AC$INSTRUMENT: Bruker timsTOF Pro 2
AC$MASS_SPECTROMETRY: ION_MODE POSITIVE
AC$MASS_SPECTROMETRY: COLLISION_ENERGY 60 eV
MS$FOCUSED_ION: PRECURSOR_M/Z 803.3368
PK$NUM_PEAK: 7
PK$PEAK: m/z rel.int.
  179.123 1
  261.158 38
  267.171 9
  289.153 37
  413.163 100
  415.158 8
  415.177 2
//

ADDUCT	[2M+Na]+
FORMULA	C19H26N4O3S
PRECURSOR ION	C38H52N8NaO6S2+
SMILES	CCCC(=O)NCC1CCCN(C(=O)CCc2nc(-c3ccsc3)no2)C1
